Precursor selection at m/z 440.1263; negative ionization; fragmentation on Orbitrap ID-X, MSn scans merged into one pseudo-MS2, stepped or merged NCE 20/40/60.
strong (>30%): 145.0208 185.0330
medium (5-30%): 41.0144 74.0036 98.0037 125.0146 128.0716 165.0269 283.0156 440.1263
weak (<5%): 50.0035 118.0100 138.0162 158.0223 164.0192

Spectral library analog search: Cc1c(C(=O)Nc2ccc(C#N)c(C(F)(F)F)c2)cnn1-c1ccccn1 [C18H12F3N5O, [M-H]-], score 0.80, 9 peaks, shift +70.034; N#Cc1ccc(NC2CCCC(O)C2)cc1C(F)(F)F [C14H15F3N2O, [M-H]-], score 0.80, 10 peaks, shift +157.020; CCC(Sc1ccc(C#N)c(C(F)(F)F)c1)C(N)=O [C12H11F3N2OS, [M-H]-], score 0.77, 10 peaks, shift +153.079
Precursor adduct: [M-H]-
Molecular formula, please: C20H22F3N3O3S
Fragmentation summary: 283.0156 C12H6F3N2OS-; 128.0716 C6H10NO2-
How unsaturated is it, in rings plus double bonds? 10
SMILES: CCOC(=O)C1CCN(C(=O)Cc2csc(Nc3cccc(C(F)(F)F)c3)n2)CC1
